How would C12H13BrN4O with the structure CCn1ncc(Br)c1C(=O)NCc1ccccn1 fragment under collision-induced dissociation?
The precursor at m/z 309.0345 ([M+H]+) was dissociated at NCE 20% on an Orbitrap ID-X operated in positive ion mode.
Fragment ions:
110.060  0.28 | 135.055  0.16 = C7H7N2O+ | 170.955  0.03 = C5H4BrN2+ | 174.986  0.03 = C5H8BrN2+ | 200.966  0.37 = C6H6BrN2O+ | 291.024  0.39 = C12H12BrN4+ | 309.034  1.00 = C12H14BrN4O+
